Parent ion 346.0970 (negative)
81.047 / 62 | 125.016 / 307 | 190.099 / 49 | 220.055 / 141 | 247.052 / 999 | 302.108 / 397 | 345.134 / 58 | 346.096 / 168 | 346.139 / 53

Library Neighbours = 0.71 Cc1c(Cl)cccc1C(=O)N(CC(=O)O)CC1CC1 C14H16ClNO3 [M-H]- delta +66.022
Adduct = [M-H]-
Candidate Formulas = C13H19FN3O5P (-1.0 ppm), C17H18ClN3O3 (+1.7 ppm), C12H23F2NO4S2 (+1.8 ppm), C15H17ClF3N3O (+8.8 ppm); 84 CHNOPSFCl formulas within 10 ppm
Formula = C17H18ClN3O3
Fragments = 302.108 C16H17ClN3O-, 220.055 C12H11ClNO-, 190.099 C10H12N3O-, 125.016 C7H6Cl-, 81.047 C4H5N2-
Smiles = Cn1ncc(C(=O)O)c1C(=O)N(Cc1ccccc1Cl)CC1CC1
Instrument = Bruker timsTOF Pro 2
Collision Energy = 20/40/60 eV combined
Ccs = 182.2
